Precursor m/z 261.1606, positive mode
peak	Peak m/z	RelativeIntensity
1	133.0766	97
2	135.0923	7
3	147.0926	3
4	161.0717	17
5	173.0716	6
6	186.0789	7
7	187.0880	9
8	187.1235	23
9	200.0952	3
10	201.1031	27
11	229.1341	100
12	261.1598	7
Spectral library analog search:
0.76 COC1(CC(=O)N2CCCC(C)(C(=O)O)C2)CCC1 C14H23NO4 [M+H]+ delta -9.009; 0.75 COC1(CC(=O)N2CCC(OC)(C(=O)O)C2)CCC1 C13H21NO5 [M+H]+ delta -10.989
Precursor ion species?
[M+H]+
Which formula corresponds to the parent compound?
C15H20N2O2
Rings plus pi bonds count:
7
Assigned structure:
COC1(CC(=O)Nc2ccc3c(c2)CCN3)CCC1
Instrument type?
Bruker timsTOF Pro 2
Which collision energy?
20 eV
